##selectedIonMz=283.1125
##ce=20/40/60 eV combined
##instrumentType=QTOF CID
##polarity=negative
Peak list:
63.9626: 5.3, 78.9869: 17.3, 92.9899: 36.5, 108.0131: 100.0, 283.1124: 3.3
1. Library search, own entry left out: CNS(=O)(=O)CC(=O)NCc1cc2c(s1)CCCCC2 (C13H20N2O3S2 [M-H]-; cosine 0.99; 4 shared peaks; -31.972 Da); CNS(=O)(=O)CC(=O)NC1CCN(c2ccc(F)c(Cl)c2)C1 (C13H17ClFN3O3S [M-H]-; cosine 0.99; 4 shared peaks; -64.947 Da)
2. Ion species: [M-H]-
3. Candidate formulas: C13H20N2O3S (+1.1 ppm), C9H19F2N4O2P (-5.6 ppm), C11H17FN6S (-7.6 ppm), C9H20N2O8 (-7.7 ppm), C10H22Cl2N4O (+9.5 ppm); 31 CHNOPSFCl formulas within 10 ppm
4. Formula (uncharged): C13H20N2O3S
5. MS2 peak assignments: 108.0131 C2H6NO2S-, 92.9899 CH3NO2S-, 78.9869 CH3O2S-, 63.9626 O2S-
6. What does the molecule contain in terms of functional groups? amide; sulfonamide; benzene ring
7. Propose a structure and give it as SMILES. c1ccc(C(CCC)NC(=O)CS(=O)(=O)NC)cc1
